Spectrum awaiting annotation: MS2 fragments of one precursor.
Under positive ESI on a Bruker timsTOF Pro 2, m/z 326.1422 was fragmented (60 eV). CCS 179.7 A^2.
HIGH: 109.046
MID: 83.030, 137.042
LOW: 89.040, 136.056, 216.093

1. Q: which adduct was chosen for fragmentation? [M+H]+
2. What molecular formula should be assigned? C17H16FN5O
3. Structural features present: amide; benzene ring; pyrazole; aryl fluoride
4. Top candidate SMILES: Cc1cc(F)cc(C(=O)Nc2cc(C)nn2-c2ccc(C)nn2)c1
